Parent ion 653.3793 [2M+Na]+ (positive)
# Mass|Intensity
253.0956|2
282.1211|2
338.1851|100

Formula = C18H25N3O2
Fragments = 338.1851 C18H25N3NaO2+
Name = 2,2-dimethyl-N-[2-(2-oxopyrrolidin-1-yl)-1-phenylethyl]azetidine-1-carboxamide
Smiles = CC1(C)CCN1C(=O)NC(CN1CCCC1=O)c1ccccc1
Instrument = Bruker timsTOF Pro 2
Collision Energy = 40 eV
Ccs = 259.8
